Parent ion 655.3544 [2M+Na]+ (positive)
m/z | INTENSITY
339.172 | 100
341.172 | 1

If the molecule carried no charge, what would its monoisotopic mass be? 316.1821. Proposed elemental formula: C15H28N2O3S. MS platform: Bruker timsTOF Pro 2. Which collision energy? 40 eV. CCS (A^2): 262.6.
